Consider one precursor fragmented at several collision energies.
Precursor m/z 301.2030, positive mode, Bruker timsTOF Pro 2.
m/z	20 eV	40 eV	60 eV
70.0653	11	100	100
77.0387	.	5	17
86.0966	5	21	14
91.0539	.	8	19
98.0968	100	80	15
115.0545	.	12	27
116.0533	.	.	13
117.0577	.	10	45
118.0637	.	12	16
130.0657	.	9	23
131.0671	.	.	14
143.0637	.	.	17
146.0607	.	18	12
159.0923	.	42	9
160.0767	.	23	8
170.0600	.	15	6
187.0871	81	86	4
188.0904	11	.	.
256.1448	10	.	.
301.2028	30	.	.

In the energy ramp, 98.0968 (C6H12N+) starts as the base peak and 70.0653 (C4H8N+) ends as it.
adduct: [M+H]+
fragments: 256.1448 C15H18N3O+, 187.0871 C11H11N2O+, 170.0600 C11H8NO+, 159.0923 C10H11N2+, 98.0968 C6H12N+, 91.0539 C7H7+, 86.0966 C5H12N+, 77.0387 C6H5+
formula: C17H24N4O
smiles: COc1ccccc1-n1nccc1CNCC1(N(C)C)CC1
